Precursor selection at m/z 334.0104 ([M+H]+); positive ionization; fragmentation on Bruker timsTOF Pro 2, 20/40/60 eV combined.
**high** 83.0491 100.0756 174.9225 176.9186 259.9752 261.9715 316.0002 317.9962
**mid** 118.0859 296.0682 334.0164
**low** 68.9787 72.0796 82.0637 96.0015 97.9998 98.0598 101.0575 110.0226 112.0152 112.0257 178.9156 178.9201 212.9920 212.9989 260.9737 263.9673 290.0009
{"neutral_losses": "H2O (water) to 316.0002", "formula": "C12H16BrNO3S", "name": "3-[3-(4-bromothiophen-2-yl)propanamido]-2-methylbutanoic acid", "smiles": "CC(NC(=O)CCc1cc(Br)cs1)C(C)C(=O)O"}
